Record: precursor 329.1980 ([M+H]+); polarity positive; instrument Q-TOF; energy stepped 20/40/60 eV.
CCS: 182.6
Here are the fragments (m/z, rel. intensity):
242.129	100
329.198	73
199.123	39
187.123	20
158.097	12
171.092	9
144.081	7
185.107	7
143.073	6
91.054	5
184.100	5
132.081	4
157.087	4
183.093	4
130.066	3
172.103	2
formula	C18H24N4O2
smiles	Cc1ccccc1-n1nc(C)c(CNC(=O)N2CCOCC2)c1C
